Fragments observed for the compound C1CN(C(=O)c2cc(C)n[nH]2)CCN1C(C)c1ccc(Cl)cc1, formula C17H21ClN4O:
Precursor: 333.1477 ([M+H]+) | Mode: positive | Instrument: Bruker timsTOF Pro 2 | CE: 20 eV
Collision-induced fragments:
- big peaks [> 30 %]: 195.1248 [C9H15N4O+]
- mid-size peaks [5–30 %]: 139.0313 [C8H8Cl+]; 152.0822 [C7H10N3O+]
- small peaks [≤ 5 %]: 333.1478 [C17H22ClN4O+]; 109.0399 [C5H5N2O+]
Ion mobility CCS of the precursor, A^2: 184.4
